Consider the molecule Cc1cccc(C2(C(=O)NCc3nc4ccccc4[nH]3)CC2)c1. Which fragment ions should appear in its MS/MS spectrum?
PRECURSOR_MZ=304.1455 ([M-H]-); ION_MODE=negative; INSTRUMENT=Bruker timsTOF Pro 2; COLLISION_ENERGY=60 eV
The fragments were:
strong (>30%): 117.046 [C7H5N2-]
medium (5-30%): 146.073 [C8H8N3-] 130.054 [C8H6N2-]
CCS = 178.9
